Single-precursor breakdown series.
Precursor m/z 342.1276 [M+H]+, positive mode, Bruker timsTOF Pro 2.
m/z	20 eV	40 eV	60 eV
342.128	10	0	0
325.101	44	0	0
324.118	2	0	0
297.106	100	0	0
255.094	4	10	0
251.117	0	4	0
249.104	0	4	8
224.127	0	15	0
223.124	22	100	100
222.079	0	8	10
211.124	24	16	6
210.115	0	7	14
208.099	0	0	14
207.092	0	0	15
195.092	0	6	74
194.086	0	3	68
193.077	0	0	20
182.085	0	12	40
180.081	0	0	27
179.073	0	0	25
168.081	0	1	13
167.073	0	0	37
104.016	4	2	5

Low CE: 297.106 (C17H17N2OS+) most intense. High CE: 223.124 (C15H15N2+) most intense.
What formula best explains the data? C18H19N3O2S
Tentative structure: CCn1c2ccccc2c2cc(NC(=O)CSCC(N)=O)ccc21
